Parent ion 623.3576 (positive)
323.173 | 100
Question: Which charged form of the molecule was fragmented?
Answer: [2M+Na]+
Question: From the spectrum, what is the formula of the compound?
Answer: C18H24N2O2
Question: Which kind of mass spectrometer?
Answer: Bruker timsTOF Pro 2
Question: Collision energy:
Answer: 40 eV
Question: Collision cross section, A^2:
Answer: 246.9
